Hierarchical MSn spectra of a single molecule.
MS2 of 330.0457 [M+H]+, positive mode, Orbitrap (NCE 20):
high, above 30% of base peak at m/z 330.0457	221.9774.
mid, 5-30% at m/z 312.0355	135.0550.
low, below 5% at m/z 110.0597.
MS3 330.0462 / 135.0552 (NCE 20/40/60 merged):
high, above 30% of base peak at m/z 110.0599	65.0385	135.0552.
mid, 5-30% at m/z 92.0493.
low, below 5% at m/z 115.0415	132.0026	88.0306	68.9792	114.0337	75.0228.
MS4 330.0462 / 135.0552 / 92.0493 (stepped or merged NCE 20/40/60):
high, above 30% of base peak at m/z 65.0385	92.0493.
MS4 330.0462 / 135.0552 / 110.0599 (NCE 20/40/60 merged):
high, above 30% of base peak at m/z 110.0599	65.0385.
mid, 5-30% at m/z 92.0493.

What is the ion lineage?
C16H13ClN3OS+, minus C9H6ClNS gives C7H7N2O+, minus CHNO gives C6H6N+
formula	C16H12ClN3OS
smiles	O=C(NCc1ccccn1)c1sc(Cl)nc1-c1ccccc1
